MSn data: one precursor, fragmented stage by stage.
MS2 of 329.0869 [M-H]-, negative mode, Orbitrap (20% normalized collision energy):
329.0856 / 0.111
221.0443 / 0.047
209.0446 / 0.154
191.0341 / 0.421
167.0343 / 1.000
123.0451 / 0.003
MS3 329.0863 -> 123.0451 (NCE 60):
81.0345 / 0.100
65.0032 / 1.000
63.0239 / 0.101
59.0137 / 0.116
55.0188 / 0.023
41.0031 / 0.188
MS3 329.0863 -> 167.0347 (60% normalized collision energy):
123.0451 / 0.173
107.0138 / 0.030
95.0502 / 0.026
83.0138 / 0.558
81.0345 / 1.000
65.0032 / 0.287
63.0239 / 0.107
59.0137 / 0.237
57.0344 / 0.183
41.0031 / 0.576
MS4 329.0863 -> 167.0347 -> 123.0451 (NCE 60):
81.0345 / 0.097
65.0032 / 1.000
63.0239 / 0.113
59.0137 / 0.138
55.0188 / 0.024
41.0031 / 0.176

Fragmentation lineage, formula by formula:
C14H17O9- -(C7H10O7)-> C7H7O2-
C14H17O9- -(C6H10O5)-> C8H7O4- -(CO2)-> C7H7O2-
Question: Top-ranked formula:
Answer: C14H18O9
Question: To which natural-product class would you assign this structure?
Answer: Polyketides > Phloroglucinols
Question: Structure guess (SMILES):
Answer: CC(=O)c1c(O)cc(OC2OC(CO)C(O)C(O)C2O)cc1O
Question: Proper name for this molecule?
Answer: Phloracetophenone 4'-O-glucoside
